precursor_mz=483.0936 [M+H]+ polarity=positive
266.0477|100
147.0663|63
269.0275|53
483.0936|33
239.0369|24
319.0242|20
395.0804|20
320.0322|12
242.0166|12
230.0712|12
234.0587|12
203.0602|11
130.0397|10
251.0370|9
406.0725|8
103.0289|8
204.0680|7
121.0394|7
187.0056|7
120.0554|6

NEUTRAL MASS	482.0870
CANDIDATE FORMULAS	C23H14ClF3N6O (-1.3 ppm), C25H17ClF6O (-1.8 ppm), C16H20ClF5N2O7 (-3.3 ppm), C20H24Cl2N6S2 (-3.7 ppm); 247 CHNOPSFCl formulas within 5 ppm
FORMULA	C23H14ClF3N6O
FRAGMENTS	395.0804 C22H12ClN6+; 319.0242 C16H7ClF3N2+; 266.0477 C15H9ClN3+; 239.0369 C14H8ClN2+; 147.0663 C7H7N4+
SMILES	[O-][n+]1cccc(-c2nc3c(Cl)cccc3cc2C(Nc2ncnc3cccnc23)C(F)(F)F)c1
NAME	Seletalisib
INSTRUMENT	Orbitrap ID-X, MSn scans merged into one pseudo-MS2
COLLISION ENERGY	stepped or merged NCE 20/40/45/60
